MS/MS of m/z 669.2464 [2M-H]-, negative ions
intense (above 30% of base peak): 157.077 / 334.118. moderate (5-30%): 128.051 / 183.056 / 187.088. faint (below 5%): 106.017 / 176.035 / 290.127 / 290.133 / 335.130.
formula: C19H17N3O3
precursor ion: C38H33N6O6-
fragments: 334.118 C19H16N3O3-; 187.088 C11H11N2O-; 183.056 C11H7N2O-; 157.077 C10H9N2-; 128.051 C9H6N-
groups: carboxylic acid; amide; benzene ring; pyrazole
smiles: O=C(Cc1cnn(-c2ccccc2)c1)NCc1cccc(C(=O)O)c1
instrument: Bruker timsTOF Pro 2
collision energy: 60 eV
ccs: 244.1
